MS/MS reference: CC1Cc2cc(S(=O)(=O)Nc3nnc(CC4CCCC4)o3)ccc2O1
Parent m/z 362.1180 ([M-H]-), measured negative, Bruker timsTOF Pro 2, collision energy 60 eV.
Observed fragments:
103.9687 (41), 132.0583 (78), 133.0659 (36), 148.0534 (44), 158.0576 (21), 172.0646 (32), 197.0278 (26), 237.0344 (100)
